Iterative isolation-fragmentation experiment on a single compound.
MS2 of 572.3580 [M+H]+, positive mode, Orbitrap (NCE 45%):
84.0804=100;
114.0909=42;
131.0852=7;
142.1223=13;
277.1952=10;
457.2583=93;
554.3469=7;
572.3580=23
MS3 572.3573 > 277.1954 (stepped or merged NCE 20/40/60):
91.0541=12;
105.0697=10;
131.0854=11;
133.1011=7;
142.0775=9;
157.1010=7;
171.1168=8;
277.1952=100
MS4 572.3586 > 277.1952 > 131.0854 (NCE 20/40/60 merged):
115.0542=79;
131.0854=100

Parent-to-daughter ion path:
C33H50NO7+ -(C12H25NO7)-> C21H25+ -(C11H14)-> C10H11+
- What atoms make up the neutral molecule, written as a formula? C33H49NO7
- Identify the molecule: Veratrosine
- SMILES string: Cc1c(C(C)C2NCC(C)CC2O)ccc2c1CC1C2CC=C2CC(OC3OC(CO)C(O)C(O)C3O)CCC21C
- Which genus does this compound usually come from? Veratrum
